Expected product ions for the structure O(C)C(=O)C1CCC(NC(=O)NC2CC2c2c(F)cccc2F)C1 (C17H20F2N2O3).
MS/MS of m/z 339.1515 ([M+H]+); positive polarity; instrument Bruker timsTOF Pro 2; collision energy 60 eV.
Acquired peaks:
67.0549: 23.3 <C5H7+>, 69.0706: 5.4 <C5H9+>, 95.0495: 6.1 <C6H7O+>, 112.0764: 36.6 <C6H10NO+>, 127.0358: 100.0 <C7H5F2+>, 133.0453: 33.5 <C9H6F+>, 135.0483: 27.9 <C8H6FN+>, 150.0713: 6.3 <C9H9FN+>, 151.0355: 6.5 <C9H5F2+>, 153.0516: 16.5 <C9H7F2+>, 155.0546: 23.9 <C8H7F2N+>, 170.0780: 12.0 <C9H10F2N+>
CCS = 177.5
